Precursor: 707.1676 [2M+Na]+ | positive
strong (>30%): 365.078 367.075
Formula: C17H15ClN4O2
Instrument: Bruker timsTOF Pro 2
Collision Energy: 40 eV
Ccs: 261.2
